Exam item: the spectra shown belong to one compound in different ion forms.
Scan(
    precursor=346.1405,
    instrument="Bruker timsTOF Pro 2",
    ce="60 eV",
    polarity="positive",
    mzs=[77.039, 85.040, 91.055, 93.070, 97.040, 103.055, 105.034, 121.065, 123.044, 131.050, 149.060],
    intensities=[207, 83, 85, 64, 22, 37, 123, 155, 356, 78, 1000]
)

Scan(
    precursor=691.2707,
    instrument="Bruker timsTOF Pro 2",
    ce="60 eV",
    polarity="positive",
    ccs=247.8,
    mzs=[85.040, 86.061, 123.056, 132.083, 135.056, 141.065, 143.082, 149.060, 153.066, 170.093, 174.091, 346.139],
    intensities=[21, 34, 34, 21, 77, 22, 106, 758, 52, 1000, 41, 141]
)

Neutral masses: 345.1332 from 346.1405 as [M+H]+; 345.1317 from 691.2707 as [2M+H]+.
Neutral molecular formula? C17H19N3O5
Which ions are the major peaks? from the [2M+H]+ precursor, 346.139 C17H20N3O5+, 170.093 C7H12N3O2+, 149.060 C9H9O2+, 143.082 C6H11N2O2+, 135.056 C7H7N2O+
Suggested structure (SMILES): O=C(Cc1ccc2c(c1)OCCO2)NC1COCC1Oc1cn[nH]c1
Name: 2-(2,3-dihydro-1,4-benzodioxin-6-yl)-N-[(3S,4S)-4-(1H-pyrazol-4-yloxy)oxolan-3-yl]acetamide
